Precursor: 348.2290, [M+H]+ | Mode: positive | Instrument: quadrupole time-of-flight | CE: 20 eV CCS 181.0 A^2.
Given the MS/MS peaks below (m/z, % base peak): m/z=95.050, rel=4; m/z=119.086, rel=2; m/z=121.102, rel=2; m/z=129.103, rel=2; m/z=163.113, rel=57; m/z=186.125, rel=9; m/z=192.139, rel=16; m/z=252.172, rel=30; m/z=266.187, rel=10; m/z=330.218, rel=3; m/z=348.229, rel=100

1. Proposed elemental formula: C19H29N3O3
2. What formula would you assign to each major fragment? 266.187 C14H24N3O2+, 252.172 C13H22N3O2+, 192.139 C12H18NO+, 186.125 C8H16N3O2+, 163.113 C11H15O+, 95.050 C6H7O+
3. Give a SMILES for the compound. CC(=O)N1CCN(C(=O)CN2CCCCCC2c2ccc(C)o2)CC1
